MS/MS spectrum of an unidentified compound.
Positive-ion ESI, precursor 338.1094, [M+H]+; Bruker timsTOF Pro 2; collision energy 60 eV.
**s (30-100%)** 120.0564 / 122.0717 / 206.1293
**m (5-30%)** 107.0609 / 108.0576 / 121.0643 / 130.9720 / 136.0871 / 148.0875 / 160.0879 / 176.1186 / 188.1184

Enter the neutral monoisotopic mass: 337.1016
Deduce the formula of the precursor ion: C16H21ClN3OS+
Assign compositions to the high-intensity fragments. 206.1293 C11H16N3O+; 188.1184 C11H14N3+; 176.1186 C10H14N3+; 148.0875 C8H10N3+; 136.0871 C7H10N3+; 130.9720 C5H4ClS+; 122.0717 C6H8N3+; 120.0564 C6H6N3+
Deduce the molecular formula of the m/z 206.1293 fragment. C11H16N3O+
The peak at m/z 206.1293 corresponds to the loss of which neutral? C5H5ClS
Determine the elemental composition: C16H20ClN3OS
Double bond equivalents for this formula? 8
Annotated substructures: alcohol, aniline nitrogen, pyridine, piperidine, thiophene, aryl chloride
Name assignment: [1-(6-{[(3-chlorothiophen-2-yl)methyl]amino}pyridin-3-yl)piperidin-4-yl]methanol
Identify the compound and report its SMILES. OCC1CCN(c2ccc(NCc3sccc3Cl)nc2)CC1
